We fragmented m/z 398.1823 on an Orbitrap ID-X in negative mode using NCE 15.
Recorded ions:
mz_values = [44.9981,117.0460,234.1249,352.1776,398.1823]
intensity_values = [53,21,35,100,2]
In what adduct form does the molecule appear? [M+HCOO]-. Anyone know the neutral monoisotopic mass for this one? 353.1852. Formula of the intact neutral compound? C19H23N5O2. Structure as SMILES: O=C(CCn1ccc2cccnc21)NC1CC(Cn2cccn2)CC1O.
